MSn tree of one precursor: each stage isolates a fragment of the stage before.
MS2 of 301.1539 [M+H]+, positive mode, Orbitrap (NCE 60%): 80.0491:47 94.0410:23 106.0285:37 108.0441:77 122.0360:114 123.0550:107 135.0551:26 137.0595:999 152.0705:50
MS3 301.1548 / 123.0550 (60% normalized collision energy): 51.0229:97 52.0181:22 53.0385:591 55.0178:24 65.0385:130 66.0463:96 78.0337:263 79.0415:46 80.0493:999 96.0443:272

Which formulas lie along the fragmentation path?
C17H21N2O3+, minus C11H14O2 gives C6H7N2O+
What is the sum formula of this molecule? C17H20N2O3. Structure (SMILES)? CCCOc1ccc(CNC(=O)c2cccnc2)cc1OC. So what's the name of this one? N-(3-methoxy-4-propoxybenzyl)nicotinamide.
